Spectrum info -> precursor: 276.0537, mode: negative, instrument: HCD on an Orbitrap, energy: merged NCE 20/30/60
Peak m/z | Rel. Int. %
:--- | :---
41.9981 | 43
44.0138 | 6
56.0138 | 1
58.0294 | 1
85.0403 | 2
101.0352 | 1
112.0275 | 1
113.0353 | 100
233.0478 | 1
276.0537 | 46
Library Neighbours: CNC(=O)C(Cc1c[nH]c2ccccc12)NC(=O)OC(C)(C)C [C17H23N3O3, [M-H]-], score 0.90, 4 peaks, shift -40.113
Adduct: [M-H]-
Candidate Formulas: C13H12ClN3O2 (-3.0 ppm), C6H11F4N5OS (-3.9 ppm), C6H17ClFN5S2 (+4.3 ppm); 19 CHNOPSFCl formulas within 5 ppm
Formula: C13H12ClN3O2
Smiles: c1ccc2c(CC3NC(=O)N(C)C3=O)c[nH]c2c1Cl
Name: Necrostatin 2
